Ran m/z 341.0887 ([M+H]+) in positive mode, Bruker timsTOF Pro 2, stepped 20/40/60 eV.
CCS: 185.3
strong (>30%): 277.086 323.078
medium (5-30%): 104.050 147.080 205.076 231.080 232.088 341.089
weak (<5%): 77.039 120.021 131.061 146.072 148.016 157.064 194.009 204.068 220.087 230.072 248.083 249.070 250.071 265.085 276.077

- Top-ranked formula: C16H12N4O5
- What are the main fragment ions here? 323.078 C16H11N4O4+; 232.088 C15H10N3+; 146.072 C8H8N3+
- Are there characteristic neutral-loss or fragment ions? 77.039 = phenyl
- Structure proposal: Cc1ccc(NC(=O)c2cc(C(=O)O)cc([N+](=O)[O-])c2)c2[nH]ncc12
